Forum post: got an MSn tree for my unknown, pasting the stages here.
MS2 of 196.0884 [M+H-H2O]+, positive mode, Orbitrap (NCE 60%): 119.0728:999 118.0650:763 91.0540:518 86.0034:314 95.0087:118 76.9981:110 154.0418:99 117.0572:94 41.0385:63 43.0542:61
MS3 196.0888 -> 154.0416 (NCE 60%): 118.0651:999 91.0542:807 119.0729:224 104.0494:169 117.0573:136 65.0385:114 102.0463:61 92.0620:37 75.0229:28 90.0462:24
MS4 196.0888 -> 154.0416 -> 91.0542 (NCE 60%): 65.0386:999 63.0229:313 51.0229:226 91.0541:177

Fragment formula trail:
C11H15ClN+ -(C3H6)-> C8H9ClN+ -(CH2ClN)-> C7H7+
Formula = C11H16ClNO
Name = Clorprenaline
Smiles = CC(C)NCC(O)c1ccccc1Cl
